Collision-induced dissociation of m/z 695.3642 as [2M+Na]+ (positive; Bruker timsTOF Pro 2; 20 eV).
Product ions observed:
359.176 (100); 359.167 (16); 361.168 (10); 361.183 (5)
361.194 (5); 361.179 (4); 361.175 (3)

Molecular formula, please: C18H28N2O2S. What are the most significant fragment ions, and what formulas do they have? 359.176 C18H28N2NaO2S+.
